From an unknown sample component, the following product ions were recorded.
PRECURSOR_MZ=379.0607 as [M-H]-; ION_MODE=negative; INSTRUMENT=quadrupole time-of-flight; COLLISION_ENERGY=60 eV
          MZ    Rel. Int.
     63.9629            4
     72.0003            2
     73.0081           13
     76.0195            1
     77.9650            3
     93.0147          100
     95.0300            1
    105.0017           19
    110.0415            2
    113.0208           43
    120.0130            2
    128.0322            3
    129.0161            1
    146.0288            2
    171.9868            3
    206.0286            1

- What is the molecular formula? C14H18F2N2O4S2
- Structure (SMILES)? O=S(=O)(NC1CCCN(S(=O)(=O)C2CC2)C1)c1c(F)cccc1F
